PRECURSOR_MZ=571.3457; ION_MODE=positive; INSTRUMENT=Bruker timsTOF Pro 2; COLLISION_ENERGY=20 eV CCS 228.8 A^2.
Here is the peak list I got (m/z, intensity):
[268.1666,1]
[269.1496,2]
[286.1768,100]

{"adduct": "[2M+H]+", "neutral_mass": "285.1689", "formula": "C13H23N3O4", "fragments": "286.1768 C13H24N3O4+", "smiles": "CC(C)CC(NC(=O)C1CCCN(C(N)=O)C1)C(=O)O"}
